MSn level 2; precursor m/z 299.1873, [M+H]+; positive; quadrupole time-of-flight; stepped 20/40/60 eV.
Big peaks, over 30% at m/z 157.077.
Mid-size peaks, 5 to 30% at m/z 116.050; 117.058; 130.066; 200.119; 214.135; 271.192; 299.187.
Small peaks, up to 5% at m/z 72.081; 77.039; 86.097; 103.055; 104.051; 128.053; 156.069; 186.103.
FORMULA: C17H22N4O
SMILES: CCN1CCCN(Cc2ccn(-c3ccccc3)n2)CC1=O
